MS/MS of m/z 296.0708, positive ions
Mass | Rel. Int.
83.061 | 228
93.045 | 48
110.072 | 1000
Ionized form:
[M+H]+
Monoisotopic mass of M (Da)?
295.0627
Which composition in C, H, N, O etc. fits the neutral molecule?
C12H13N3O4S
2D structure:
OC(=O)c1cccc(S(=O)(=O)Nc2cc(C)nn2C)c1
MS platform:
Bruker timsTOF Pro 2
Which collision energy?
60 eV
CCS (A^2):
163.7
